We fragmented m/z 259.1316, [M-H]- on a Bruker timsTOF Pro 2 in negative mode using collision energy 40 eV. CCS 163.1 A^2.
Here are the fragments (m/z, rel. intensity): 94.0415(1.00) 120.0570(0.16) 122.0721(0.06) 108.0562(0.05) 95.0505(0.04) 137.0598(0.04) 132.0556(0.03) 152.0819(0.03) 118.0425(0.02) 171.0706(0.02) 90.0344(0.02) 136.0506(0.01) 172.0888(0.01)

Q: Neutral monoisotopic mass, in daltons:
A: 260.1386
Q: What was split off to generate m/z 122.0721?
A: C6H7N3O
Q: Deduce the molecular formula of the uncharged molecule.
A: C12H16N6O
Q: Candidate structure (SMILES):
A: COC1CC(c2nc(C)n[nH]2)N(c2cnccn2)C1
